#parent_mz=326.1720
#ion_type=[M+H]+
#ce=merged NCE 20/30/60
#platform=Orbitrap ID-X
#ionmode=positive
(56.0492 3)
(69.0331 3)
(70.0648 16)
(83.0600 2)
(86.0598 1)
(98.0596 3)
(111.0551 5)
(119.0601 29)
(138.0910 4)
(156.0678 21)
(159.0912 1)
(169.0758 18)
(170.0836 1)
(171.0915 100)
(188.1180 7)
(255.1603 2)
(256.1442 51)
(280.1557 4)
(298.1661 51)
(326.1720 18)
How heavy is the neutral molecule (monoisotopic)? 325.1651. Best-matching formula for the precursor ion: C16H20N7O+. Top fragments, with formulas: 256.1442 C15H18N3O+, 171.0915 C11H11N2+, 169.0758 C11H9N2+, 156.0678 C10H8N2+, 119.0601 C7H7N2+. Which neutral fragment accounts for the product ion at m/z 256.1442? CH2N4. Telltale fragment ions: 70.0648 = pyrrolinium (proline/pyrrolidine immonium). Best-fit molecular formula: C16H19N7O. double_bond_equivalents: 11. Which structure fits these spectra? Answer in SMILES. O=C(CCCn1cnnn1)N1CCCC1c1nc2ccccc2[nH]1.
